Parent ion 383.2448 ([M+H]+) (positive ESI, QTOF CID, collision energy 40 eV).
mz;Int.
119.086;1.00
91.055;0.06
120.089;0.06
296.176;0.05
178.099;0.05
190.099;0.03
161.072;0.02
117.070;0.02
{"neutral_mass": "382.2369", "formula": "C22H30N4O2", "fragments": "296.176 C18H22N3O+; 190.099 C10H12N3O+; 178.099 C9H12N3O+; 119.086 C9H11+; 91.055 C7H7+", "neutral_losses": "C4H9NO (morpholine) to 296.176", "groups": "amide, secondary amine, benzene ring, morpholine, pyrazole", "smiles": "Cc1ccc(CNCC2CCn3ncc(C(=O)N4CCOCC4)c3C2)c(C)c1"}
